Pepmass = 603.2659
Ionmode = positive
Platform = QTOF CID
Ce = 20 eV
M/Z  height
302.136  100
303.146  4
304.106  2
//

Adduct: [2M+H]+
Formula: C15H18F3NO2
Fragments: 302.136 C15H19F3NO2+
